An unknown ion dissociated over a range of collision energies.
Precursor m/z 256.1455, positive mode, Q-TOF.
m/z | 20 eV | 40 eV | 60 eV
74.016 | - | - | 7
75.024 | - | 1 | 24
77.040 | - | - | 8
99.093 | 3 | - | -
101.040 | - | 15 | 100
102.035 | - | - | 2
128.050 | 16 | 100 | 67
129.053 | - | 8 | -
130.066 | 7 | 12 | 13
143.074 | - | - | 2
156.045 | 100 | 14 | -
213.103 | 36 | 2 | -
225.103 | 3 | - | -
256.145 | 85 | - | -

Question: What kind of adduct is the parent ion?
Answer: [M+H]+
Question: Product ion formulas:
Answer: 213.103 C13H13N2O+, 156.045 C10H6NO+, 130.066 C9H8N+, 128.050 C9H6N+
Question: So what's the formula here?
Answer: C15H17N3O
Question: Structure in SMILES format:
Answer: CN1CCN(C(=O)c2ccnc3ccccc23)CC1
